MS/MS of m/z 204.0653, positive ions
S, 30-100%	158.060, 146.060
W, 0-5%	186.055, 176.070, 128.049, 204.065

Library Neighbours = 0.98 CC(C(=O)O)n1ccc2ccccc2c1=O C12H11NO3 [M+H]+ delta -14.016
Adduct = [M+H]+
Neutral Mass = 203.0582
Formula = C11H9NO3
Fragments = 186.055 C11H8NO2+; 158.060 C10H8NO+; 146.060 C9H8NO+
Smiles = O=C(O)Cn1ccc2ccccc2c1=O
Name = 2-(1-OXOISOQUINOLIN-2(1H)-YL)ACETIC ACID
Instrument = Orbitrap ID-X
Collision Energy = NCE 30%
